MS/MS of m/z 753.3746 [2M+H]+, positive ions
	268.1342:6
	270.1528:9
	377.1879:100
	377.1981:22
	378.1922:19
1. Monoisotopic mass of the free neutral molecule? 376.1821
2. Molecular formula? C20H28N2O3S
3. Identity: 4-cyclopentanecarbonyl-9-(phenylimino)-1-oxa-9lambda6-thia-4-azaspiro[5.5]undecan-9-one
4. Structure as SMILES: O=C(C1CCCC1)N1CCOC2(CCS(=O)(=Nc3ccccc3)CC2)C1
5. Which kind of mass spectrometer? Bruker timsTOF Pro 2
6. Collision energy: 40 eV
7. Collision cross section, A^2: 270.3
